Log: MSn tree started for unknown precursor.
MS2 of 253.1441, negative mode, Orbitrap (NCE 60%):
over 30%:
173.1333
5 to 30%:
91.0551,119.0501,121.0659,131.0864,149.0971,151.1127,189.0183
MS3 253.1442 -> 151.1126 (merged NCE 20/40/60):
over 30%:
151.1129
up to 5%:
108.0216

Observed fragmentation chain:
C14H21O4- -(C4H6O3)-> C10H15O-
- How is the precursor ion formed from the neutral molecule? [M-H]-
- Which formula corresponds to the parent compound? C14H22O4
- Which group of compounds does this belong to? Monoterpenoids
- Metabolite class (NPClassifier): Terpenoids / Sesquiterpenoids
- Structure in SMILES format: CC(C)C1CCC(CO)=CC1C=C(CO)C(=O)O
- Which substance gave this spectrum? Gliocladic acid
